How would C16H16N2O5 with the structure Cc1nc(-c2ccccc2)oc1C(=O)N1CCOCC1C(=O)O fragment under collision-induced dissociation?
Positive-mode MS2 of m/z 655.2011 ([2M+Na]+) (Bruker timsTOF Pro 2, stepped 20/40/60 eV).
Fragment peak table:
(204.066 4.4) (339.095 100.0)
CCS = 245.4
